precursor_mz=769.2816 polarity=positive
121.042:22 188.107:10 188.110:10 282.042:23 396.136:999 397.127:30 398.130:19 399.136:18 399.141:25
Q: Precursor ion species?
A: [2M+Na]+
Q: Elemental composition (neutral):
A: C19H23N3O3S
Q: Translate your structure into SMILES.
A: Cc1ccc(CNS(=O)(=O)C2CCCN(C(=O)c3ccccc3)C2)cn1
Q: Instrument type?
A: Bruker timsTOF Pro 2
Q: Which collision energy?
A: 20/40/60 eV combined
Q: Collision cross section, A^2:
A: 266.7
